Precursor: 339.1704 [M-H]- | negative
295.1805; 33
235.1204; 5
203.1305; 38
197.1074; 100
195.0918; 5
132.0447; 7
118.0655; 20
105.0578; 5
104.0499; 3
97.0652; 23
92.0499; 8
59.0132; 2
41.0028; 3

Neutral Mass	340.1787
Formula	C20H24N2O3
Name	3,3-dimethyl-5-oxo-5-{3-[2-(4-pyridinyl)ethyl]anilino}pentanoic acid
Smiles	CC(C)(CC(=O)O)CC(=O)Nc1cccc(CCc2ccncc2)c1
Instrument	Orbitrap ID-X
Collision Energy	60% (normalized)
